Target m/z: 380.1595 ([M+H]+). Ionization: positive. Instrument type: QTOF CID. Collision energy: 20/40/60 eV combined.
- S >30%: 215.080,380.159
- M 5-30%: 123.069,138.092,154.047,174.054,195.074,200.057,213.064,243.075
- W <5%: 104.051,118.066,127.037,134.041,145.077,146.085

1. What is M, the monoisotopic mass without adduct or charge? 379.1508
2. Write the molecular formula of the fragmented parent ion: C19H21F3N3O2+
3. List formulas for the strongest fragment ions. 243.075 C11H10F3N2O+, 215.080 C10H10F3N2+, 213.064 C10H8F3N2+, 200.057 C9H7F3N2+, 174.054 C8H7F3N+
4. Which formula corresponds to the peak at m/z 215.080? C10H10F3N2+
5. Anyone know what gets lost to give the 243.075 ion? C8H11NO
6. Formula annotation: C19H20F3N3O2
7. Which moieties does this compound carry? amide; methoxy; benzene ring; pyrimidine; trifluoromethyl
8. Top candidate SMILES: COc1cccc(C)c1NC(=O)C1CCc2nc(C)nc(C(F)(F)F)c2C1
